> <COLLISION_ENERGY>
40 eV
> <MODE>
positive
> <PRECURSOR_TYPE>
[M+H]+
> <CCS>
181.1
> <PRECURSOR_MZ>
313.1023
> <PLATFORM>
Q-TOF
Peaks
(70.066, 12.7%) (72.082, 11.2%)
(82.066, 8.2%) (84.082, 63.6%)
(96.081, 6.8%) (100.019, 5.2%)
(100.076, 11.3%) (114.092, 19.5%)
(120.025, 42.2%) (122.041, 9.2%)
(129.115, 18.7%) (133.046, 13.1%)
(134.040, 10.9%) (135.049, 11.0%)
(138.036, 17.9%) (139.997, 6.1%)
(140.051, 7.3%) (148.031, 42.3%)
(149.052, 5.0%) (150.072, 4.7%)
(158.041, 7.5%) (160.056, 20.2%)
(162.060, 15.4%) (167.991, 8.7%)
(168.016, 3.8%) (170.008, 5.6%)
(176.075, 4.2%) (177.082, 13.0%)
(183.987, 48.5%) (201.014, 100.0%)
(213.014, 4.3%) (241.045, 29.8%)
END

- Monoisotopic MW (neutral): 312.0944
- Looking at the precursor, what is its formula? C14H18FN2O3S+
- Assigned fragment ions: 201.014 C7H6FN2O2S+, 183.987 C7H3FNO2S+, 84.082 C5H10N+
- Give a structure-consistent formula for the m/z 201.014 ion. C7H6FN2O2S+
- Product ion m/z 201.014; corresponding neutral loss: C7H12O
- Deduce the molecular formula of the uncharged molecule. C14H17FN2O3S
- Double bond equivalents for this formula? 7
- Annotated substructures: nitrile, sulfonamide, benzene ring, morpholine, aryl fluoride
- Can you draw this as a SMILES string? CCC1CN(S(=O)(=O)c2cccc(F)c2C#N)CC(C)O1
- Name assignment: 2-[(2-ethyl-6-methylmorpholin-4-yl)sulfonyl]-6-fluorobenzonitrile
